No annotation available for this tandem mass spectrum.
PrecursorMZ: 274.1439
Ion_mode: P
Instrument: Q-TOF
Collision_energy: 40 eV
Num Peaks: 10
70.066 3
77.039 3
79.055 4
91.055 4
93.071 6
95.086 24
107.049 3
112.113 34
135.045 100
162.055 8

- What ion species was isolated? [M+H]+
- How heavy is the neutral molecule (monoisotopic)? 273.1365
- Parent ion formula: C16H20NO3+
- List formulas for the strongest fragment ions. 162.055 C9H8NO2+, 135.045 C8H7O2+, 112.113 C7H14N+, 95.086 C7H11+, 93.071 C7H9+
- Fragment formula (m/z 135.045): C8H7O2+
- Which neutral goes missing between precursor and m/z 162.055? C7H12O
- Characteristic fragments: 91.055 = benzyl/tropylium; 77.039 = phenyl
- what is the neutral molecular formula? C16H19NO3
- Unsaturation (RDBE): 8
- Which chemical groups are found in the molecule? carboxylic acid; amide; benzene ring
- Which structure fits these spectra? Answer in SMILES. C(=O)(Cc1cccc(C(=O)O)c1)NCC1(C2CC2)CC1
